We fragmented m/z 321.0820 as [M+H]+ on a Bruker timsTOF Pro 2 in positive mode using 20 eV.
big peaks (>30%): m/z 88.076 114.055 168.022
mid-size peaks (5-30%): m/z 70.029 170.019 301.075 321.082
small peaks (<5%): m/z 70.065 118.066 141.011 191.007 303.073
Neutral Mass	320.0739
Precursor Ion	C13H16ClF2N2O3+
Fragments	168.022 C8H7ClNO+; 114.055 C5H8NO2+; 88.076 C4H10NO+
Formula	C13H15ClF2N2O3
Rdbe	6
Groups	urea, benzene ring, morpholine, aryl chloride
Smiles	O=C(NCc1cc(Cl)ccc1OC(F)F)N1CCOCC1
